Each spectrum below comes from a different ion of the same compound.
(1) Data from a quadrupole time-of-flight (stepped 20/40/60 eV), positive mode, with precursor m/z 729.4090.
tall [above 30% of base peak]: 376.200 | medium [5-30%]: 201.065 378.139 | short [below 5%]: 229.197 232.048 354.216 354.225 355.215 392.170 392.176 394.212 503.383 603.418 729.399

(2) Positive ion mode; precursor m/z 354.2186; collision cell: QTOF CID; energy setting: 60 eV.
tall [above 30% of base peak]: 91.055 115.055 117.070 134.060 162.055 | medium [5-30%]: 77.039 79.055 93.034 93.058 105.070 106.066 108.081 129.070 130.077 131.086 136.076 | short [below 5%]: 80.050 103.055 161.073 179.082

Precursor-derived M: 353.2099 from 729.4090 as [2M+Na]+; 353.2113 from 354.2186 as [M+H]+.
FORMULA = C21H27N3O2
FRAGMENTS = from the [M+H]+ precursor, 162.055 C9H8NO2+, 134.060 C8H8NO+, 117.070 C9H9+, 115.055 C9H7+, 91.055 C7H7+
SMILES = CCc1c(C(=O)N2C(C)CC(c3ccccc3)C2C)[nH]c(C)c1C(N)=O
